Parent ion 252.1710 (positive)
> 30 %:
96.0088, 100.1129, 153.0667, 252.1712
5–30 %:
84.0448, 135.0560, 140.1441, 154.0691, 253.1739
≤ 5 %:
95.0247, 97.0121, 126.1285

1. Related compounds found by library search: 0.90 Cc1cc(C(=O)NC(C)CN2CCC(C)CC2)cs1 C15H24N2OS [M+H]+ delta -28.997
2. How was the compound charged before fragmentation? [M+H]+
3. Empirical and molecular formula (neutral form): C13H21N3O2
4. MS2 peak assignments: 153.0667 C7H9N2O2+; 140.1441 C9H18N+; 135.0560 C7H7N2O+; 100.1129 C6H14N+; 96.0088 C4H2NO2+; 84.0448 C4H6NO+
5. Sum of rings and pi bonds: 5
6. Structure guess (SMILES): O=C(NCC(C)N1CCC(C)CC1)c1ccon1
7. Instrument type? Bruker timsTOF Pro 2
8. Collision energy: 20/40/60 eV combined
9. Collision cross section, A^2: 156.0
